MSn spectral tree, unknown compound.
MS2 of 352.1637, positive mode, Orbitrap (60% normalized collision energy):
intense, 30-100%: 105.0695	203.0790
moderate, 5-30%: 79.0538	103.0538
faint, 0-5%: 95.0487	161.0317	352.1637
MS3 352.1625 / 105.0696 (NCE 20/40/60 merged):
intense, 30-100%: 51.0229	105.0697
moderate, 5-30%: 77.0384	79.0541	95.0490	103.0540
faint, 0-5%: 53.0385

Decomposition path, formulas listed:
C18H21F3N3O+, minus C10H12F3N3O gives C8H9+
adduct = [M+H]+
formula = C18H20F3N3O
name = N-Phenethyl-2-(3-trifluoromethyl-4,5,6,7-tetrahydro-indazol-1-yl)-acetamide
smiles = O=C(Cn1nc(C(F)(F)F)c2c1CCCC2)NCCc1ccccc1
